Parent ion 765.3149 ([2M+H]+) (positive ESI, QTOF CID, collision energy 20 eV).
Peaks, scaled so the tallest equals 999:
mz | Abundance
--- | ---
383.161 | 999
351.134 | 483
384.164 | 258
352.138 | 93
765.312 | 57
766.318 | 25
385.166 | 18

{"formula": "C21H22N2O5", "fragments": "383.161 C21H23N2O5+; 351.134 C20H19N2O4+", "smiles": "COc1ccc(CNC(=O)c2cccc(N3CCCC3=O)c2)cc1C(=O)OC", "name": "methyl 2-methoxy-5-({[3-(2-oxopyrrolidin-1-yl)phenyl]formamido}methyl)benzoate"}
